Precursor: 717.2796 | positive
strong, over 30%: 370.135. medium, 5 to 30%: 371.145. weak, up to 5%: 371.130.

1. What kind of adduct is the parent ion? [2M+Na]+
2. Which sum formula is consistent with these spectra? C18H19F2N3O2
3. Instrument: Bruker timsTOF Pro 2
4. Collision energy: 60 eV
5. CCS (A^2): 270.6
